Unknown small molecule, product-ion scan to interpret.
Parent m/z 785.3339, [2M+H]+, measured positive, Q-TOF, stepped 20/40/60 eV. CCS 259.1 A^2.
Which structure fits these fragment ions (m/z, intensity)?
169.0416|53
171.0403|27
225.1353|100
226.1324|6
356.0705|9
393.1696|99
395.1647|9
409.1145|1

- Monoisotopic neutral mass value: 392.1615
- What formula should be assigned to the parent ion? C38H51Cl2N8O6+
- Base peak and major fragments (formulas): 225.1353 C10H17N4O2+, 169.0416 C9H10ClO+
- Fragment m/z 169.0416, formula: C9H10ClO+
- So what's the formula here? C19H25ClN4O3
- Equivalents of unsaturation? 9
- Which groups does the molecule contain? methoxy, secondary amine, aniline nitrogen, benzene ring, pyrrolidine, pyrimidine, aryl chloride
- Please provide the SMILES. c1(N2CCC(NC(C)c3ccc(OC)cc3Cl)C2)cc(=O)n(C)c(=O)n1C
